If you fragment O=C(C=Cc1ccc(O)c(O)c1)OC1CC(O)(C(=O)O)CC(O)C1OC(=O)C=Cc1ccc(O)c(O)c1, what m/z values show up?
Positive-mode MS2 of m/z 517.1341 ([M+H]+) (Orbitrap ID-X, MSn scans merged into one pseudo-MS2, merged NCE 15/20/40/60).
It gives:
63.0228|20 = C5H3+
77.0385|6 = C6H5+
79.0541|7
89.0384|100 = C7H5+
95.0490|6 = C6H7O+
107.0490|6 = C7H7O+
117.0334|35 = C8H5O+
135.0439|30 = C8H7O2+
145.0283|31 = C9H5O2+
163.0388|89 = C9H7O3+
